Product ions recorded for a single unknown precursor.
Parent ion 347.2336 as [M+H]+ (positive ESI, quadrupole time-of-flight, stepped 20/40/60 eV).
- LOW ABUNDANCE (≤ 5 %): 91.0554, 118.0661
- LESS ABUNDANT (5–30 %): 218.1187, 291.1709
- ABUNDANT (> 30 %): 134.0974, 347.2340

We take [M+H]+, so the intact neutral weighs 347.2336 - 1.0073 = 346.2263 Da.
Taking C20H30N2O3 from the 20 candidates at 10 ppm (+2.0 ppm error, RDBE 7).
Assign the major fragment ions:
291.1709 C16H23N2O3+, loss of butene (C4H8)
218.1187 C13H16NO2+, loss of C7H15NO
134.0974 C9H12N+, loss of C11H19NO3
118.0661 C8H8N+, loss of C12H23NO3
91.0554 C7H7+, loss of C13H24N2O3; benzyl/tropylium
Cleaved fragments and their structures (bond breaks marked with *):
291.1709 *OC(=O)C1CCN(C(=O)C(c2ccccc2)N(C)C)CC1
134.0974 *C(c1ccccc1)N(C)C
91.0554 *C(*)c1ccccc1
Assigned: tert-butyl 1-[2-(dimethylamino)-2-phenylacetyl]piperidine-4-carboxylate / C20H30N2O3 / CN(C)C(C(=O)N1CCC(C(=O)OC(C)(C)C)CC1)c1ccccc1
